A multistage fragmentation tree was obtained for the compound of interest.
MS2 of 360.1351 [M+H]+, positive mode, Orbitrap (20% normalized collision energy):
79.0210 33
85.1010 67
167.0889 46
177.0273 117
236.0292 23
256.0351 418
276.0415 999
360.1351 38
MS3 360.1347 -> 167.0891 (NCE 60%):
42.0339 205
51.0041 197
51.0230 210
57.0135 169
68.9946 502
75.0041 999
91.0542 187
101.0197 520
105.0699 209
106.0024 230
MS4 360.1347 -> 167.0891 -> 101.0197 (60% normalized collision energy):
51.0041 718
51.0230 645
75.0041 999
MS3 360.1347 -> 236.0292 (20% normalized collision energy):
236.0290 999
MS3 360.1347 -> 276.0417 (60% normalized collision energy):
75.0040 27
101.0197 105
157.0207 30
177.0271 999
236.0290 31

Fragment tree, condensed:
C16H21F3N3OS+ -(C6H6F3N3O)-> C10H15S+
C16H21F3N3OS+ -(C6H14F2)-> C10H7FN3OS+
C16H21F3N3OS+ -(C6H12)-> C10H9F3N3OS+
Proposed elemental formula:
C16H20F3N3OS
Ontology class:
Pyrazoles
Give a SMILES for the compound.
CC(C)CC(C)c1sccc1NC(=O)c1cn(C)nc1C(F)(F)F
Annotated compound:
Penthiopyrad
